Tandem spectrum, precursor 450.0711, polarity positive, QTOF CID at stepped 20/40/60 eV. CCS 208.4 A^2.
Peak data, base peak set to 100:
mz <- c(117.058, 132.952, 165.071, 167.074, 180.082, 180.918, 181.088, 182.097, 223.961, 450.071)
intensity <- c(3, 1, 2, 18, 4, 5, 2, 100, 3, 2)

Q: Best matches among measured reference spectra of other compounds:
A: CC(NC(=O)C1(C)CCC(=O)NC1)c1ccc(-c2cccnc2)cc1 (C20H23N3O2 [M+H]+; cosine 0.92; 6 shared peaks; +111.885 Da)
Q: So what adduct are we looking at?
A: [M+H]+
Q: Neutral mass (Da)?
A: 449.0635
Q: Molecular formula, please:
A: C20H20ClN3O3S2
Q: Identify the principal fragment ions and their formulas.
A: 182.097 C13H12N+, 180.918 C4H2ClO2S2+, 180.082 C13H10N+, 117.058 C8H7N+
Q: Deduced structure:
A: CN(CC(=O)N1CC=C(c2c[nH]c3ccccc23)CC1)S(=O)(=O)c1ccc(Cl)s1
